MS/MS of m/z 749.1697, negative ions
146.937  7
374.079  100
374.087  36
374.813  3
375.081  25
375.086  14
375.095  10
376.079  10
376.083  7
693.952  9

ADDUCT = [2M-H]-
FORMULA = C17H17N3O5S
RDBE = 11
INSTRUMENT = Bruker timsTOF Pro 2
COLLISION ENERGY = 20/40/60 eV combined
CCS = 257.7
